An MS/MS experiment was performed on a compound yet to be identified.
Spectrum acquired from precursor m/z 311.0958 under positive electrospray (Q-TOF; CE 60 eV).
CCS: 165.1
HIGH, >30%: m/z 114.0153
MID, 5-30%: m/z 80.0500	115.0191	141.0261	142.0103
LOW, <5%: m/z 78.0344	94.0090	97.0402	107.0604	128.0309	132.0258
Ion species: [M+H]+
Neutral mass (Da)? 310.0877
Q: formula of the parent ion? C13H13F2N4O3+
Which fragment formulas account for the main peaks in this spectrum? 142.0103 C6H2F2NO+, 141.0261 C6H3F2N2+, 114.0153 C5H2F2N+
Annotation, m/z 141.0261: C6H3F2N2+
Which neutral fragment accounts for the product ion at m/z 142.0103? C7H11N3O2
Formula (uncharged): C13H12F2N4O3
Note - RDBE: 9
Structural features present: amide, pyridine, pyrazole, aryl fluoride
Canonical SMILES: O=C(NC1COCC1Oc1cn[nH]c1)c1ncc(F)cc1F
